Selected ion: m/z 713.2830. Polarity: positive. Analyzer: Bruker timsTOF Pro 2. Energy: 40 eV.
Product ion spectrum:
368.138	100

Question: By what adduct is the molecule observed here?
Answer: [2M+Na]+
Question: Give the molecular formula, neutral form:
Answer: C21H19N3O2
Question: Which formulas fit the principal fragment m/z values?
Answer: 368.138 C21H19N3NaO2+
